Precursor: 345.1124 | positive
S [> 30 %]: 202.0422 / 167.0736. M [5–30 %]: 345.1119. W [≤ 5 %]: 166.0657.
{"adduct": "[M+H]+", "formula": "C17H17ClN4O2", "groups": "amide, imide, secondary amine, urea, benzene ring, pyridine, aryl chloride", "smiles": "O=C(CNC(c1cccc(Cl)c1)c1ccccn1)N1CCNC1=O", "instrument": "Bruker timsTOF Pro 2", "collision_energy": "stepped 20/40/60 eV", "ccs": "180.2"}
